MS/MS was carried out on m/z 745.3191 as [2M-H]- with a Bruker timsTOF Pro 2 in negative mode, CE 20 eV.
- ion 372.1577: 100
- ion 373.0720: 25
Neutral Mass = 373.1651
Formula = C20H19N7O
Fragments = 372.1577 C20H18N7O-
